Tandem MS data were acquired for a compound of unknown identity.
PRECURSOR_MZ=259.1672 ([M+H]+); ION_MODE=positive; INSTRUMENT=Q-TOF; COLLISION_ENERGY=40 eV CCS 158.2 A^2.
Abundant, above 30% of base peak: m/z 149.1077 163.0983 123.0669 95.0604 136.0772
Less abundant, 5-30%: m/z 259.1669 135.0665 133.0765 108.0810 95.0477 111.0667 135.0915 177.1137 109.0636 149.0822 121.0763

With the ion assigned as [M+H]+, the free molecule has mass 259.1672 - 1.0073 = 258.1599.
The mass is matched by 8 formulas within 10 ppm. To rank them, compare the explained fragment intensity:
C13H18N6 +2.4 ppm, 90%
C10H19FN6O -2.0 ppm, 71%
C12H22N2O4 +7.6 ppm, 54%
C12H23ClN4 -4.7 ppm, 35%
Going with C13H18N6 here - most fragments fit it, +2.4 ppm off, RDBE 8.
Interpreting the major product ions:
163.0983 C8H11N4+, loss of C5H8N2
149.1077 C9H13N2+, loss of C4H6N4
135.0665 C6H7N4+, loss of C7H12N2
123.0669 C5H7N4+, loss of C8H12N2
95.0604 C5H7N2+, loss of C8H12N4
All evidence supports C13H18N6 with the connectivity Cn1nccc1C1CCCN(c2cc(N)ncn2)C1.
